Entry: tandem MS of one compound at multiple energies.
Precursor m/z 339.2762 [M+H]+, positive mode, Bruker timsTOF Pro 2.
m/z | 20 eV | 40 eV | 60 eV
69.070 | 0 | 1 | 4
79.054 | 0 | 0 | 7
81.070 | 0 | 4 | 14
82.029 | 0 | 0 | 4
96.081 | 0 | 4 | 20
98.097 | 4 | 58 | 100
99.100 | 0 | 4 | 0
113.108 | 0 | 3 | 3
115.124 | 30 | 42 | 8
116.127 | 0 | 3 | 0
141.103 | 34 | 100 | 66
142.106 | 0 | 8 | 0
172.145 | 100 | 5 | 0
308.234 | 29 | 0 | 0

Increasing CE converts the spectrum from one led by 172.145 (C8H18N3O+) to one led by 98.097 (C6H12N+).
Question: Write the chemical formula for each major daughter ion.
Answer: 308.234 C17H30N3O2+; 172.145 C8H18N3O+; 141.103 C7H13N2O+; 115.124 C6H15N2+; 98.097 C6H12N+; 96.081 C6H10N+; 81.070 C6H9+
Question: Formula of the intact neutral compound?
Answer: C18H34N4O2
Question: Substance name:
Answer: N-[(2-ethylcyclohexyl)methyl]-2-{[(methylcarbamoyl)amino]methyl}piperidine-1-carboxamide
Question: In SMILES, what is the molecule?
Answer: C(C)C1CCCCC1CNC(=O)N1CCCCC1CNC(=O)NC
